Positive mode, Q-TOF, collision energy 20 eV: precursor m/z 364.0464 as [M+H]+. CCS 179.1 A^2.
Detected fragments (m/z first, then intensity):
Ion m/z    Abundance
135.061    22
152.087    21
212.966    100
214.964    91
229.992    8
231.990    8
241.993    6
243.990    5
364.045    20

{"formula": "C16H15BrFN3O", "smiles": "c1(F)cccc(C2CC2NC(=O)c2[nH]nc(C3CC3)c2Br)c1"}
